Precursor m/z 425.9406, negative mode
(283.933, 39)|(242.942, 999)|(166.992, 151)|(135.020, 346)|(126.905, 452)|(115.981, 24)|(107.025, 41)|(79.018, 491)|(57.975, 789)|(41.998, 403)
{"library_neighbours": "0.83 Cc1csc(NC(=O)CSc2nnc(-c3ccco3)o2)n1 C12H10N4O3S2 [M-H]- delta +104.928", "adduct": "[M-H]-", "formula": "C14H10IN3O3S", "fragments": "126.905 I-, 57.975 CNS-, 41.998 CNO-", "smiles": "O=C(CSc1nnc(-c2ccco2)o1)Nc1ccc(I)cc1", "instrument": "Orbitrap ID-X", "collision_energy": "60% (normalized)"}
